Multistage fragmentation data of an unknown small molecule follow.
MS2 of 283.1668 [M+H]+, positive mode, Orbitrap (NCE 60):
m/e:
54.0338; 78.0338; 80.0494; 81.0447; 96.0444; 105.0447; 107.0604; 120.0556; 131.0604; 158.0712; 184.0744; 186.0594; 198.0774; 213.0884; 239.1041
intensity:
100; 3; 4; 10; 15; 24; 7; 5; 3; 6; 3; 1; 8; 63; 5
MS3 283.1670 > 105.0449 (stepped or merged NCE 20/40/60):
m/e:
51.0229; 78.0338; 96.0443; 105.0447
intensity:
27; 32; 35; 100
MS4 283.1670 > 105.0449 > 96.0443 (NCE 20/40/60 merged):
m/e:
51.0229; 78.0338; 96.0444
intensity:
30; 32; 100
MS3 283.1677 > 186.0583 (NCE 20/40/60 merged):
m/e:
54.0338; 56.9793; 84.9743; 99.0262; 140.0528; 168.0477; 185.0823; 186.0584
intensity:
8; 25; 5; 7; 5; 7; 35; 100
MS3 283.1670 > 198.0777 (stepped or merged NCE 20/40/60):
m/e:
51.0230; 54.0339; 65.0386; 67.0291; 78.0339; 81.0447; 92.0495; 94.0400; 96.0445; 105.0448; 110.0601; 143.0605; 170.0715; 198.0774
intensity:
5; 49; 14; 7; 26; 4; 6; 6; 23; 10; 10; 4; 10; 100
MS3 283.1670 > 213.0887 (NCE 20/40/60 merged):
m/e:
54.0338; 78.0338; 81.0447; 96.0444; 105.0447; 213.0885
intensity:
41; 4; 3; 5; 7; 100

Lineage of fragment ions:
C15H19N6+ -(C5H11N)-> C10H8N5+
C15H19N6+ -(C5H10)-> C10H9N6+
{"formula": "C15H18N6", "smiles": "CCC(CC)Nc1ccc2nnc(-c3ccccn3)n2n1"}
